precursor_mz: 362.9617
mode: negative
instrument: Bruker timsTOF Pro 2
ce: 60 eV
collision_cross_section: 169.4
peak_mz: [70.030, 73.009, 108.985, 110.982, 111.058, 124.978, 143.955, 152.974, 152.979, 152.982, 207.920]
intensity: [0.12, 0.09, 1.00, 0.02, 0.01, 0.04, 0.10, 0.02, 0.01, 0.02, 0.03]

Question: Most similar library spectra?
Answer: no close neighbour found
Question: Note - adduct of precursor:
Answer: [M-H]-
Question: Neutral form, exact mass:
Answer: 363.9687
Question: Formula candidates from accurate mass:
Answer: C9H4ClF2N6O4P (+0.4 ppm), C12H10Cl2N2O5S (+0.6 ppm), C8H11ClFN2O7PS (-2.0 ppm), C9H11Cl2FN2O6S (-2.5 ppm), C17H5ClF3O2P (+6.0 ppm); 143 CHNOPSFCl formulas within 10 ppm
Question: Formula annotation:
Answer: C12H10Cl2N2O5S
Question: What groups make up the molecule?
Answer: carboxylic acid; sulfonamide; benzene ring; aryl chloride
Question: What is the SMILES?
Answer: Cc1noc(C)c1NS(=O)(=O)c1cc(C(=O)O)cc(Cl)c1Cl
